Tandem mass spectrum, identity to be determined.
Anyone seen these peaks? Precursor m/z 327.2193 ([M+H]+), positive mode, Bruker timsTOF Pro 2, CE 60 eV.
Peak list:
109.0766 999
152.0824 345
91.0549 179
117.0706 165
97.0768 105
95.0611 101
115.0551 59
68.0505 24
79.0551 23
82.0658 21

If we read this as [M+H]+, the neutral should be 327.2193 - 1.0073 = 326.2120 Da.
Accurate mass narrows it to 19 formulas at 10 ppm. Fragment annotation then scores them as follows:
C16H27FN4O2 +0.7 ppm, 97%
C19H26N4O +4.2 ppm, 100%
C16H30N4OS -6.2 ppm, 97%
C12H23FN10 +8.9 ppm, 83%
Equal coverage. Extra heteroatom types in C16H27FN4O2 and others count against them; C19H26N4O stands (+4.2 ppm, RDBE 9).
Assign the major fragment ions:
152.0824 C7H10N3O+, loss of C12H17N
117.0706 C9H9+, loss of C10H18N4O
115.0551 C9H7+, loss of C10H20N4O
109.0766 C6H9N2+, loss of C13H18N2O
97.0768 C5H9N2+, loss of C14H18N2O
95.0611 C5H7N2+, loss of C14H20N2O
91.0549 C7H7+, loss of C12H20N4O; benzyl/tropylium
The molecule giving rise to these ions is C1N(C(=O)NCc2cc(C)nn2C)C(c2ccccc2)CC1(C)C (C19H26N4O).
